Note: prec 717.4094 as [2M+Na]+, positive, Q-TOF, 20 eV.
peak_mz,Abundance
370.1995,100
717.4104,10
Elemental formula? C20H29NO4. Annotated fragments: 370.1995 C20H29NNaO4+. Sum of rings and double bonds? 7.
